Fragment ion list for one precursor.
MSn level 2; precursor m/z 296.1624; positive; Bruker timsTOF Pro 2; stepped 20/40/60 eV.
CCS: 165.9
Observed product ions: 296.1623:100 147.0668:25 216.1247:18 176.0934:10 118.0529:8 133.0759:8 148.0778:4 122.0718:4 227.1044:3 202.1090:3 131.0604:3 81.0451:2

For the [M+H]+ case the neutral comes to 296.1624 - 1.0073 = 295.1551 Da.
Candidates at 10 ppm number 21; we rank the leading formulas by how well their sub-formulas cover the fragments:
C12H21N7S -9.5 ppm, 97%
C15H17N7 +2.0 ppm, 95%
C12H18FN7O -1.9 ppm, 92%
C14H22ClN5 -4.2 ppm, 68%
Parsimony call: C15H17N7 (+2.0 ppm, RDBE 11) beats C12H21N7S, which covers the fragments equally but needs more heteroatom kinds.
Reading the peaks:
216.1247 C11H14N5+, loss of C4H4N2
176.0934 C8H10N5+, loss of C7H8N2
147.0668 C7H7N4+, loss of C8H11N3
133.0759 C8H9N2+, loss of C7H9N5
122.0718 C6H8N3+, loss of C9H10N4
118.0529 C7H6N2+, loss of C8H12N5
Identified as 2-(1-{1,6-dimethyl-1H-pyrazolo[3,4-d]pyrimidin-4-yl}pyrrolidin-2-yl)pyrimidine (C15H17N7); SMILES: Cc1nc(N2CCCC2c2ncccn2)c2cnn(C)c2n1
